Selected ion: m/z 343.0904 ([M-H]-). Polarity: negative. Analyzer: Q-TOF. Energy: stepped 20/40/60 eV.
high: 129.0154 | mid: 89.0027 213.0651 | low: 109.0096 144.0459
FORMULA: C18H14F2N2O3
SMILES: c1ccc2cc(C(=O)NCCOc3ccc(F)c(F)c3)[nH]c(=O)c2c1
